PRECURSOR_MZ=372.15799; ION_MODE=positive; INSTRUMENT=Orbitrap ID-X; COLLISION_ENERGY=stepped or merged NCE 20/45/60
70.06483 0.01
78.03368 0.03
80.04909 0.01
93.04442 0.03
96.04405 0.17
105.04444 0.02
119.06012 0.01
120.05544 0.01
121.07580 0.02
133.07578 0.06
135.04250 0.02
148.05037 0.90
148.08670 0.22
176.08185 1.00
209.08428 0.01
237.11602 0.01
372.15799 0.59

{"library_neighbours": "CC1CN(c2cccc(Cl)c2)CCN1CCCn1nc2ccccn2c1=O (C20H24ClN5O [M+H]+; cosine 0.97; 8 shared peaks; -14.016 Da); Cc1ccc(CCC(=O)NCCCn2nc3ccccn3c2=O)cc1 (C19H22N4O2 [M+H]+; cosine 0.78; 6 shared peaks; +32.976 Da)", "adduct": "[M+H]+", "neutral_mass": "371.1513", "formula": "C19H22ClN5O", "class": "Diazinanes / Piperazines", "smiles": "O=c1n(CCCN2CCN(c3cccc(Cl)c3)CC2)nc2ccccn12", "name": "trazodone"}
